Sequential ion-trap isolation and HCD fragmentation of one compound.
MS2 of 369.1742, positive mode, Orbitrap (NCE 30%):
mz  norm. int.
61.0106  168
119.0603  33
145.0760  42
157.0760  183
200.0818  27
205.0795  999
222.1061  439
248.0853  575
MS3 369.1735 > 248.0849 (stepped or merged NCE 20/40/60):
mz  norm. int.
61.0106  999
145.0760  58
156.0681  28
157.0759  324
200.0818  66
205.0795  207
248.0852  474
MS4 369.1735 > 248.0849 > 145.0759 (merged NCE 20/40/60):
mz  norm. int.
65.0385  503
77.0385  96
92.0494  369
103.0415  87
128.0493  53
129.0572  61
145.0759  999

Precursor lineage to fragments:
C20H25N4OS+ -(C8H11N)-> C12H14N3OS+ -(C3H5NOS)-> C9H9N2+
{"adduct": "[M+H]+", "formula": "C20H24N4OS", "smiles": "CSCCC(NC(=O)NCCc1ccccc1)c1nc2ccccc2[nH]1"}
